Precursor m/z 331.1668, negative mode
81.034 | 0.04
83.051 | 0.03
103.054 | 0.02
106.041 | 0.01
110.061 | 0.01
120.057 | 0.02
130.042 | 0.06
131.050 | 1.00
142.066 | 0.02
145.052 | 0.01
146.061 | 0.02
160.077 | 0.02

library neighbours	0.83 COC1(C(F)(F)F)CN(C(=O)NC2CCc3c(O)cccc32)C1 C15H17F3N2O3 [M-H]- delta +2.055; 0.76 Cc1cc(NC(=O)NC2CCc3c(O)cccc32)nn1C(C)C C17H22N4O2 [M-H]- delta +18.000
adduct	[M-H]-
formula	C18H24N2O4
fragments	131.050 C9H7O-; 130.042 C9H6O-; 81.034 C5H5O-
smiles	O=C(O)C1CCC(C(=O)N2CCc3cccc(OC)c3CC2)CN1
instrument	Bruker timsTOF Pro 2
collision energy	60 eV
ccs	179.0
